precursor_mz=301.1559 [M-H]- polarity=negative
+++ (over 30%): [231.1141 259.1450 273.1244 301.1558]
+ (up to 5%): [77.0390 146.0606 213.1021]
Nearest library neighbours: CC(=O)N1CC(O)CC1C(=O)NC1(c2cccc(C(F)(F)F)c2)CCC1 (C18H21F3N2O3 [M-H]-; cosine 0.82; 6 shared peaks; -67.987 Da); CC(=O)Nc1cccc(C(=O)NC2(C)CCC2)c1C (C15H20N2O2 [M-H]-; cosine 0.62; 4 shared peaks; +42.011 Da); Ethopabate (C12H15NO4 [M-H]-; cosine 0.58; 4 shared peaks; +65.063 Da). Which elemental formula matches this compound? C17H22N2O3. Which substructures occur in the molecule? amide, alcohol, benzene ring, pyrrolidine. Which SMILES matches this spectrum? CC(=O)N1CC(O)CC1C(=O)NC1(c2ccccc2)CCC1. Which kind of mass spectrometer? Bruker timsTOF Pro 2. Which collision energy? 20 eV. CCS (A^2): 182.1.
